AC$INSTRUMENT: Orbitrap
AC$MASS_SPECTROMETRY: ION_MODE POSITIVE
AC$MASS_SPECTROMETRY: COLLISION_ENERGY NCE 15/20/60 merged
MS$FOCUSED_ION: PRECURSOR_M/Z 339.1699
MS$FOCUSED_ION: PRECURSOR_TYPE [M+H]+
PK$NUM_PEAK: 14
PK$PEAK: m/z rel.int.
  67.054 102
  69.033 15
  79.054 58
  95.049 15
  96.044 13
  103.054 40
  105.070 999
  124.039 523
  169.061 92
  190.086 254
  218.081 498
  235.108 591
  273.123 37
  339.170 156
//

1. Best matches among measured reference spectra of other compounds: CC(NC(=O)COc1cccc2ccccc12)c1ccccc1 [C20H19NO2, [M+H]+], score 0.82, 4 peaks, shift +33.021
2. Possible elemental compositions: C17H26ClF3O (+0.6 ppm), C20H22N2O3 (-1.2 ppm), C14H23N6O2P (+1.8 ppm); 22 CHNOPSFCl formulas within 5 ppm
3. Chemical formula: C20H22N2O3
4. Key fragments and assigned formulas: 235.108 C12H15N2O3+, 124.039 C6H6NO2+, 105.070 C8H9+
5. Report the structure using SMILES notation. CC(NC(=O)C(C)N1C(=O)C2C3C=CC(C3)C2C1=O)c1ccccc1
